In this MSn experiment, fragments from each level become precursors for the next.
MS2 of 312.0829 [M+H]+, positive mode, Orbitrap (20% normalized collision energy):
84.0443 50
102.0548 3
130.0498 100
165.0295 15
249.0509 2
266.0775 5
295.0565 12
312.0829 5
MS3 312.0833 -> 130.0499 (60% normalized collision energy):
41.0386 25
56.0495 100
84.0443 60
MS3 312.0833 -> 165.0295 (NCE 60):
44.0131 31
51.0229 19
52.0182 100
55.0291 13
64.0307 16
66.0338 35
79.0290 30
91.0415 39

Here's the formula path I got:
C12H14N3O7+ -(C7H6N2O4)-> C5H8NO3+
C12H14N3O7+ -(C5H9NO4)-> C7H5N2O3+
{"formula": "C12H13N3O7", "smiles": "NC(CCC(=O)Nc1ccc([N+](=O)[O-])c(C(=O)O)c1)C(=O)O"}
